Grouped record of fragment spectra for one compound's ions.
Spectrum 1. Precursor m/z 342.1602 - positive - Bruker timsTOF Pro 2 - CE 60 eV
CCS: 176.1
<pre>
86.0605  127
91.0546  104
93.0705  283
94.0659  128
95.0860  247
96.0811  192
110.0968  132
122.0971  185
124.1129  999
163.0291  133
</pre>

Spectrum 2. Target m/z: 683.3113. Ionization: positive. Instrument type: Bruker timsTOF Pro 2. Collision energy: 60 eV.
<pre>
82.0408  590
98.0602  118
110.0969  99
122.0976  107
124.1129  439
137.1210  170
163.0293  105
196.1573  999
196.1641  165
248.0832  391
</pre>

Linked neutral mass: 341.1529 from 342.1602 as [M+H]+, 341.1520 from 683.3113 as [2M+H]+
1. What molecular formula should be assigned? C14H23N5O3S
2. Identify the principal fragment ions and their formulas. from the [2M+H]+ precursor, 137.1210 C9H15N+, 124.1129 C8H14N+, 122.0976 C8H12N+, 98.0602 C5H8NO+, 82.0408 C3H4N3+
3. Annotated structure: CC(=O)N1CCN(S(=O)(=O)c2cnnn2C)CC12CCCCC2
